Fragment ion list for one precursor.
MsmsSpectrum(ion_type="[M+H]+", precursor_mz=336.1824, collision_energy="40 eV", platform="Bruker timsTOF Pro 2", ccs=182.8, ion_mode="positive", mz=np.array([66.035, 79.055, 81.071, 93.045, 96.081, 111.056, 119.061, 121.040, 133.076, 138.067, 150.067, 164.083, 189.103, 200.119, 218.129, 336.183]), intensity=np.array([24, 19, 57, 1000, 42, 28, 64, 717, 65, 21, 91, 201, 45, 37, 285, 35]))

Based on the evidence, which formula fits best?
C19H21N5O
Annotated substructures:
amide; benzene ring; piperidine; imidazole
Can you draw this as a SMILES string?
C(=O)(c1cnc(C)cn1)N1CCCC(Cn2cnc3ccccc32)C1
Identity:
1-{[1-(5-methylpyrazine-2-carbonyl)piperidin-3-yl]methyl}-1H-1,3-benzodiazole
